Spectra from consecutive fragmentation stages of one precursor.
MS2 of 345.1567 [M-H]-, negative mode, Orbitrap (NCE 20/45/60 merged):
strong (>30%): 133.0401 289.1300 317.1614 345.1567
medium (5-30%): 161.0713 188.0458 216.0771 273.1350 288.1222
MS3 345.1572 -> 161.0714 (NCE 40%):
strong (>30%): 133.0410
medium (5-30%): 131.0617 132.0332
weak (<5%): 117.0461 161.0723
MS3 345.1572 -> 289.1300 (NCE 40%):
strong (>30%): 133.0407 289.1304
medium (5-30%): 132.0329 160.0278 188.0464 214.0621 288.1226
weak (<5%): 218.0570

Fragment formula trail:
C17H21N4O4- -(C8H12N2O3)-> C9H9N2O-
C17H21N4O4- -(C3H4O)-> C14H17N4O3-
FORMULA	C17H22N4O4
SMILES	CCn1c(=O)c(=O)[nH]c2cc(C(=O)NCC3CN(C)CCO3)ccc21
